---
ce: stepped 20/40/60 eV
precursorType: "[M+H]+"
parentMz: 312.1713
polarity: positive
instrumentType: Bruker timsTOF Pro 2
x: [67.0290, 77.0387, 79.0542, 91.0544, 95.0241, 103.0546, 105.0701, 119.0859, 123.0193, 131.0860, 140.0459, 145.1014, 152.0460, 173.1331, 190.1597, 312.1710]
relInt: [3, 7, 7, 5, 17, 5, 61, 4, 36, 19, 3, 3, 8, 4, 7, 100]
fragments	131.0860 C10H11+, 123.0193 C5H3N2O2+, 105.0701 C8H9+
formula	C18H21N3O2
rdbe	10
groups	amide, benzene ring, piperidine
name	6-{3-[(4-methylphenyl)methyl]piperidine-1-carbonyl}-2,3-dihydropyridazin-3-one
smiles	Cc1ccc(CC2CCCN(C(=O)c3ccc(=O)[nH]n3)C2)cc1
